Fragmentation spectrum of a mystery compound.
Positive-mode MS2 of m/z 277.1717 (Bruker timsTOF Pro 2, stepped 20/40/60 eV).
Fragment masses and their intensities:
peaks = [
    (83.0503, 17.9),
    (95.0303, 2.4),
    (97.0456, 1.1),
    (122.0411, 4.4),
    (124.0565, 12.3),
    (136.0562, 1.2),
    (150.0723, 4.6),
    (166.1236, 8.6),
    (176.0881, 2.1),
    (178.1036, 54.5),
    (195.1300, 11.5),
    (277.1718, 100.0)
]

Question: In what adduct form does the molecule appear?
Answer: [M+H]+
Question: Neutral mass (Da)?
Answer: 276.1638
Question: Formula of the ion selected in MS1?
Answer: C16H22FN2O+
Question: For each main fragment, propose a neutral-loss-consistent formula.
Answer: 195.1300 C11H16FN2+, 178.1036 C11H13FN+, 166.1236 C10H16NO+, 150.0723 C9H9FN+, 124.0565 C7H7FN+, 122.0411 C7H5FN+, 83.0503 C5H7O+
Question: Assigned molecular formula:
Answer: C16H21FN2O
Question: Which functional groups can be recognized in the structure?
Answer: amide; aniline nitrogen; benzene ring; piperidine; aryl fluoride
Question: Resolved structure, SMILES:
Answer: CC1CC1C(=O)NC1CCN(c2ccc(F)cc2)CC1
